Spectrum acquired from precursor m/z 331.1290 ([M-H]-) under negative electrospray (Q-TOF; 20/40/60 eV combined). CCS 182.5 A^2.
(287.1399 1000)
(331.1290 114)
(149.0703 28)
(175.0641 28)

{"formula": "C17H20N2O5", "smiles": "COc1ccc(OC)c(C2CCCN2Cc2nc(C(=O)O)co2)c1", "name": "2-{[2-(2,5-dimethoxyphenyl)pyrrolidin-1-yl]methyl}-1,3-oxazole-4-carboxylic acid"}
